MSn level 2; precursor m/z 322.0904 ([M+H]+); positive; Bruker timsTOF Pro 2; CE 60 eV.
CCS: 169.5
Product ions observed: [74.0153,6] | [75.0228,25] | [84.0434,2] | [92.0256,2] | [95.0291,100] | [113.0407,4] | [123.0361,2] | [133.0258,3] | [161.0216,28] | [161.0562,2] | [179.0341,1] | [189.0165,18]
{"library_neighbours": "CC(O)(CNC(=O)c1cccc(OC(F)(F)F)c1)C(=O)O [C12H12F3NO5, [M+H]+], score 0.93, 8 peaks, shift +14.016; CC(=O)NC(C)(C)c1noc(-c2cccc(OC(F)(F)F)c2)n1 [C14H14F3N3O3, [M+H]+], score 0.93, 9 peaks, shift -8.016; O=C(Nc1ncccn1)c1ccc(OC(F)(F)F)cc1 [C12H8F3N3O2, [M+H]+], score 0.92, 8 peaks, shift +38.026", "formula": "C13H14F3NO5", "precursor_ion": "C13H15F3NO5+", "fragments": "189.0165 C8H4F3O2+, 161.0216 C7H4F3O+, 133.0258 C6H4F3+, 75.0228 C6H3+, 74.0153 C6H2+", "smiles": "C(C(=O)OC)C(O)CNC(=O)c1cccc(OC(F)(F)F)c1"}
